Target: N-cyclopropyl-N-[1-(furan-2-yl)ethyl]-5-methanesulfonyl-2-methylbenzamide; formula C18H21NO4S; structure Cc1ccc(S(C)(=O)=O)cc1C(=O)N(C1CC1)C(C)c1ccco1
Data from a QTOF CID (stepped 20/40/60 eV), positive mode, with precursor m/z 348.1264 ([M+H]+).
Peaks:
#m/z	I	label
67.0542	8	C5H7+
95.0495	100	C6H7O+
107.0500	5	C7H7O+
169.0327	4	C8H9O2S+
197.0274	18	C9H9O3S+
254.0850	3	C12H16NO3S+
348.1252	2	C18H22NO4S+
